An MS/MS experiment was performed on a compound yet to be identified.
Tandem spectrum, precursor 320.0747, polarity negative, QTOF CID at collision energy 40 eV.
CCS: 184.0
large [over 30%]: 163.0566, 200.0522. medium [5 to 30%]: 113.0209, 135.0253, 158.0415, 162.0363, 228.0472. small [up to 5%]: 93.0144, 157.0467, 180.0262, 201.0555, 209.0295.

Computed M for [M-H]-: 320.0747 + 1.0073 = 321.0820
There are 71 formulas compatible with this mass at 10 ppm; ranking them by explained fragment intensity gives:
C9H13F2N7O2S +0.1 ppm, 100%
C16H13F2NO4 +2.2 ppm, 100%
C12H12FN7OS +3.6 ppm, 100%
C10H14F2N5O3P +5.4 ppm, 100%
C14H10F3N5O -5.5 ppm, 100%
No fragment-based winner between C16H13F2NO4 and C14H10F3N5O; C16H13F2NO4 is assigned (+2.2 ppm, RDBE 10).
Product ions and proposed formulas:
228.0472 C13H7FNO2-, loss of C3H5FO2
162.0363 C9H5FNO-, loss of C7H7FO3
113.0209 C6H3F2-, loss of C10H9NO4
Candidate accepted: O=C(O)c1coc(C(=O)NC2(c3ccc(F)cc3F)CCC2)c1, C16H13F2NO4.
